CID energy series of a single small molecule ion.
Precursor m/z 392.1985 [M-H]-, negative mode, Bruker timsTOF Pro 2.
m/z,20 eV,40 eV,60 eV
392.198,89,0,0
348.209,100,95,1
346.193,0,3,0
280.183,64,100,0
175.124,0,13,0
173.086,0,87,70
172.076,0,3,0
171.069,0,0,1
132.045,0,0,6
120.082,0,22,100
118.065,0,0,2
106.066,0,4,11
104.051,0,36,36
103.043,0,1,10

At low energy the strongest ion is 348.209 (C22H26N3O-), but at high energy 120.082 (C8H10N-) outgrows it.
{"formula": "C23H27N3O3", "smiles": "Cc1cccc(N2CCN(Cc3ccc(NC(=O)C4(C(=O)O)CC4)cc3)CC2)c1", "name": "1-[(4-{[4-(3-methylphenyl)piperazin-1-yl]methyl}phenyl)carbamoyl]cyclopropane-1-carboxylic acid"}
